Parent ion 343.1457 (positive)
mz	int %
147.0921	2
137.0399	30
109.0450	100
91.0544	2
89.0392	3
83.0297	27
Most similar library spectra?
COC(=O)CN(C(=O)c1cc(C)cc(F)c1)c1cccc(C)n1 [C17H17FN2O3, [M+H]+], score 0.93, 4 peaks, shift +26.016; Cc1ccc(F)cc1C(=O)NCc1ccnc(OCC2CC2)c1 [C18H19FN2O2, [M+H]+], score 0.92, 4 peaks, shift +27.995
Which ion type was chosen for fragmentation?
[M+H]+
Molecular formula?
C19H19FN2O3
Formula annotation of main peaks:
137.0399 C8H6FO+; 109.0450 C7H6F+; 83.0297 C5H4F+
In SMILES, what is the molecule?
c1(F)cc2c(c(CN3CCNC(=O)C3c3ccccc3)c1)OCOC2
MS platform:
Bruker timsTOF Pro 2
Collision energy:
60 eV
CCS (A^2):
176.4
